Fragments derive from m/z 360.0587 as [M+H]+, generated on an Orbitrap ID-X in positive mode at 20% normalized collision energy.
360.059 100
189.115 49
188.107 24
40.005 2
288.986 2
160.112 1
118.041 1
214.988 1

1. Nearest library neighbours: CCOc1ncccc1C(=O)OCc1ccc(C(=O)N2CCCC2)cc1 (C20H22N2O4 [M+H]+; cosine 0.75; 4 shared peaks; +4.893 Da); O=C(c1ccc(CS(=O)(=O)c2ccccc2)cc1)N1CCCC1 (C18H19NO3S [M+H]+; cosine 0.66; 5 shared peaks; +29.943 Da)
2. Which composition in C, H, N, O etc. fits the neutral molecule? C18H18BrNO2
3. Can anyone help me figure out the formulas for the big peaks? 189.115 C12H15NO+; 188.107 C12H14NO+
4. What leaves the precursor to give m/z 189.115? C6H4BrO
5. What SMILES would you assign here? O=C(c1ccc(COc2ccc(Br)cc2)cc1)N1CCCC1
